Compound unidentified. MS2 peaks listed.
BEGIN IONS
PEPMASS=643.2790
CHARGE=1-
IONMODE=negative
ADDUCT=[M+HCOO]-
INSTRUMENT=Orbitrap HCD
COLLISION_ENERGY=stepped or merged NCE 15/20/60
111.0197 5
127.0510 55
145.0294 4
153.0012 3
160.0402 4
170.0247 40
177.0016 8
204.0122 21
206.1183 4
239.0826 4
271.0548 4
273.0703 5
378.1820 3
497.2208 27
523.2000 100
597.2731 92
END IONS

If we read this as [M+HCOO]-, the neutral should be 643.2790 - 44.9982 = 598.2808 Da.
261 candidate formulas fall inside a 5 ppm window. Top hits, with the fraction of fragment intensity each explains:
C32H43N2O7P 0.0 ppm, 95%
C24H39FN10O5S -0.3 ppm, 98%
C32H43FN4O2S2 -0.6 ppm, 98%
C31H42N4O6S -2.9 ppm, 98%
Candidate C31H42N4O6S preferred (-2.9 ppm, RDBE 13); candidates such as C24H39FN10O5S achieve the same coverage only with more heteroatom kinds.
Annotated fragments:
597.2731 C31H41N4O6S-, loss of formic acid from the adduct (CH2O2)
273.0703 C14H13N2O2S-, loss of C18H30N2O6
206.1183 C12H16NO2-, loss of C20H27N3O6S
204.0122 C10H6NO2S-, loss of C22H37N3O6
127.0510 C5H7N2O2-, loss of C27H36N2O6S
Record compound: cIAP1 ligand 1 [C31H42N4O6S] C(C)(C(=O)NC(C(=O)N1CCCC1c1nc(C(=O)c2cccc(O)c2)cs1)C1CCCCC1)N(C)C(=O)OC(C)(C)C
